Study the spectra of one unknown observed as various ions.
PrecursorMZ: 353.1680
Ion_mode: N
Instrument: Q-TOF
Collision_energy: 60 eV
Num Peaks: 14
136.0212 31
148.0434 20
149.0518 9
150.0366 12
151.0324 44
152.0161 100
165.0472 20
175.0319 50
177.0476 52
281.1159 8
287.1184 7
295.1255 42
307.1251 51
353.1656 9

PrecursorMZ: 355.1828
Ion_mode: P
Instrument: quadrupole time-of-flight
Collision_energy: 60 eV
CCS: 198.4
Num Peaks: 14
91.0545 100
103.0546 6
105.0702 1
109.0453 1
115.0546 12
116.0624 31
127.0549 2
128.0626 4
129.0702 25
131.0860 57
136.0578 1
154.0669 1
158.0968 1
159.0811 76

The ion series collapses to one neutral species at 354.1753 from 353.1680 as [M-H]-; 354.1755 from 355.1828 as [M+H]+.
Q: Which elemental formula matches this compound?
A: C21H23FN2O2
Q: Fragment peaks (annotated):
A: from the [M+H]+ precursor, 131.0860 C10H11+; 129.0702 C10H9+; 116.0624 C9H8+; 115.0546 C9H7+; 91.0545 C7H7+
Q: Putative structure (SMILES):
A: O=C(Nc1cc(F)cc(N2CCOCC2)c1)c1ccc2c(c1)CCCC2
